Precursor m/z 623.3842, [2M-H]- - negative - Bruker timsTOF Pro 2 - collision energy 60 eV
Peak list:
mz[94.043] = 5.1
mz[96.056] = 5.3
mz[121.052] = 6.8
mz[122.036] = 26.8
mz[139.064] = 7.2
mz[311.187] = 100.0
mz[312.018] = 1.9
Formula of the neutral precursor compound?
C18H24N4O
Name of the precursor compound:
N-[(1R)-7-(propan-2-yl)-1,2,3,4-tetrahydronaphthalen-1-yl]-3-(4H-1,2,4-triazol-3-yl)propanamide
Structure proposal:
CC(C)c1ccc2c(c1)C(NC(=O)CCc1nnc[nH]1)CCC2
